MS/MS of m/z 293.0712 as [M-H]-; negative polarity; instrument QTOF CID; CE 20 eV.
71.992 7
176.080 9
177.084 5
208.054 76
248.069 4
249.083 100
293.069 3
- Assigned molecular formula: C12H14N4O3S
- What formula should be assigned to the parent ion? C12H13N4O3S-
- Proposed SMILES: CCc1cc(C(=O)NCc2nc(C(=O)O)cs2)n(C)n1
- Compound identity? 2-{[(3-ethyl-1-methyl-1H-pyrazol-5-yl)formamido]methyl}-1,3-thiazole-4-carboxylic acid
